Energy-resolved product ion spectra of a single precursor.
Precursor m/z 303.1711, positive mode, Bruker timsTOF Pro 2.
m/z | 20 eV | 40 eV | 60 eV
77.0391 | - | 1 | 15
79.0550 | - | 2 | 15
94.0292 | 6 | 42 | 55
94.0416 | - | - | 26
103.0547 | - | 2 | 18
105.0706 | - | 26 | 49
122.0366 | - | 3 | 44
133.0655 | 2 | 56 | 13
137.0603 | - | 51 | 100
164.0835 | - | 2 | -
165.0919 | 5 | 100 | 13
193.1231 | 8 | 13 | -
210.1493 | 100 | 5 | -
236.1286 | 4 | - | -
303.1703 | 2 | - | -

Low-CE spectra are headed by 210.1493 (C12H20NO2+); high-CE spectra are headed by 137.0603 (C8H9O2+).
Precursor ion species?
[M+H]+
Interpreted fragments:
210.1493 C12H20NO2+, 193.1231 C12H17O2+, 165.0919 C10H13O2+, 137.0603 C8H9O2+, 133.0655 C9H9O+, 122.0366 C7H6O2+, 105.0706 C8H9+, 103.0547 C8H7+
So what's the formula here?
C17H22N2O3
Give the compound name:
N-[3-(3-ethoxy-4-methoxyphenyl)propyl]-1H-pyrrole-2-carboxamide
Structure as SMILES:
CCOc1cc(CCCNC(=O)c2ccc[nH]2)ccc1OC
